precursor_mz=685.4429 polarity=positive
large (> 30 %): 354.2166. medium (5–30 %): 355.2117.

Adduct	[2M+Na]+
Formula	C19H29N3O2
Smiles	CC1(C)OCCC1NC(=O)N1CCC(CN)(c2ccccc2)CC1
Instrument	Bruker timsTOF Pro 2
Collision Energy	40 eV
Ccs	267.4
